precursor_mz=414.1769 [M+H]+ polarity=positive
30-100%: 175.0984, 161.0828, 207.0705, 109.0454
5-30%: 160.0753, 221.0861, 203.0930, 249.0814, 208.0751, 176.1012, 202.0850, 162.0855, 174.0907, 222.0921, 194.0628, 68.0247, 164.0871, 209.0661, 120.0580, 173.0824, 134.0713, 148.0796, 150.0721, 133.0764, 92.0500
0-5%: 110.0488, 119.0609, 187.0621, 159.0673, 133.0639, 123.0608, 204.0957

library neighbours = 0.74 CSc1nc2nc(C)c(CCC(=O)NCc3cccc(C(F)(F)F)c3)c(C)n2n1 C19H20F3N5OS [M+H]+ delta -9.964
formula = C21H24FN5OS
precursor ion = C21H25FN5OS+
diagnostic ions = 109.0454 = fluorobenzyl
smiles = CSc1nc2nc(C)c(CCC(=O)N(Cc3ccccc3F)C3CC3)c(C)n2n1
instrument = Bruker timsTOF Pro 2
collision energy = 60 eV
ccs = 190.6
